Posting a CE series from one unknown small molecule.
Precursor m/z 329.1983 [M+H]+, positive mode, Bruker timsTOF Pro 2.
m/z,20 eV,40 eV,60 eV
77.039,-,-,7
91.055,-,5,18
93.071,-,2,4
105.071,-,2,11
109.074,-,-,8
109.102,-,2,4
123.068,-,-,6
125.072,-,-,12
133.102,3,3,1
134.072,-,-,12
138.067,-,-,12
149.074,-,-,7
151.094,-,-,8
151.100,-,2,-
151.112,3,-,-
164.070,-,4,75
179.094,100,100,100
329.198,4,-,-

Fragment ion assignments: 179.094 C8H11N4O+; 134.072 C7H8N3+; 105.071 C8H9+; 91.055 C7H7+. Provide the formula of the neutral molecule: C18H24N4O2. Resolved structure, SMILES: C(=C)C1(CC(=O)Nc2n[nH]c3cc(C)n(C)c(=O)c23)CCCCC1.
